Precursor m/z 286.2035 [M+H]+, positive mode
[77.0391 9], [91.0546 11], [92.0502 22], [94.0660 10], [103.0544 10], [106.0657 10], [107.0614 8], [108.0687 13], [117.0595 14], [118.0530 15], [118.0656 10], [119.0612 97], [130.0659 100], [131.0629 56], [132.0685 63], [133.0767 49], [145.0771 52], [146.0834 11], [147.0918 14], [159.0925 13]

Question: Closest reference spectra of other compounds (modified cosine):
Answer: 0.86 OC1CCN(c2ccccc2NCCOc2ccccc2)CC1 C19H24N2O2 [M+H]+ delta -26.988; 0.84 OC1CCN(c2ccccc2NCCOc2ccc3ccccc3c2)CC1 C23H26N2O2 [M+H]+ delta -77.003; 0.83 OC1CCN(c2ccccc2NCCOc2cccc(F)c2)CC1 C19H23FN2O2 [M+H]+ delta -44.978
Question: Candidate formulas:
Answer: C13H24FN5O (-0.9 ppm), C16H23N5 (+3.1 ppm), C15H28ClN3 (-3.3 ppm), C10H25F2N5O2 (-4.9 ppm); 6 CHNOPSFCl formulas within 10 ppm
Question: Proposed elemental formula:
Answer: C16H23N5
Question: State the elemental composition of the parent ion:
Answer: C16H24N5+
Question: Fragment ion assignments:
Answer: 132.0685 C8H8N2+, 130.0659 C9H8N+, 119.0612 C7H7N2+
Question: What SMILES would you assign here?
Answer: Cn1nncc1CNc1ccccc1N1CCCCCC1
Question: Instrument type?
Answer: Bruker timsTOF Pro 2
Question: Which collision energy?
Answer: 60 eV
Question: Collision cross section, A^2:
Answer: 162.9
